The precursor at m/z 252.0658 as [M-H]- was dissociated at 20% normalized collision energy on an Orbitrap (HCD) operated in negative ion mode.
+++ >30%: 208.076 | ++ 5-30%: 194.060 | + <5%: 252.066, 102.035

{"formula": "C15H11NO3", "fragments": "208.076 C14H10NO-; 194.060 C13H8NO-", "smiles": "O=C(O)Cn1c2ccccc2c(=O)c2ccccc21", "name": "Cridanimod"}
